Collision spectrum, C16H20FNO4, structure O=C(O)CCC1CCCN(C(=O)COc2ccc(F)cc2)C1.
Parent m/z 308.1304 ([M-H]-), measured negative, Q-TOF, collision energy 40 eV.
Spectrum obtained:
91.019 3
95.030 10
103.018 3
111.025 100
123.025 11
151.020 24
156.103 44
